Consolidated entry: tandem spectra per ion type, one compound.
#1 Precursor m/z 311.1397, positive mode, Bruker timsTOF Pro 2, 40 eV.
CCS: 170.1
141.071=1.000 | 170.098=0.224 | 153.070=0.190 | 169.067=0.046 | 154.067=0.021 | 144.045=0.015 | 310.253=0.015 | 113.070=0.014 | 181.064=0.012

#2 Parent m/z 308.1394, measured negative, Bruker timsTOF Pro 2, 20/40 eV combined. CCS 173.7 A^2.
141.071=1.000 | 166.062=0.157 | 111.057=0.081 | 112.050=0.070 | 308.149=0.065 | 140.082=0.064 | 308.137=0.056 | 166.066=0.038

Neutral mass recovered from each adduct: 327.1590 from 311.1397 as [M+H-NH3]+; 327.1572 from 308.1394 as [M-H-H2O]-.
{"formula": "C18H21N3O3", "fragments": "from the [M+H-NH3]+ precursor, 170.098 C12H12N+; 169.067 C12H9O+; 153.070 C12H9+; 141.071 C11H9+", "smiles": "c1cccc2c(CC(=O)NCC(=O)N(CC)CC(N)=O)cccc12"}
